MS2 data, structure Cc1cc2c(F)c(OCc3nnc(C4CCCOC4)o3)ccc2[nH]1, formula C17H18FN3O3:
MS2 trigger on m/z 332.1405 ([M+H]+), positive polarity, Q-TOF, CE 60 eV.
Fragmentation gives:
164.0510	100
178.0671	13
136.0561	12
116.0497	9
85.0653	8
135.0485	8
130.0657	8
168.0900	7
150.0727	5
148.0557	4
109.0455	4
103.0544	4
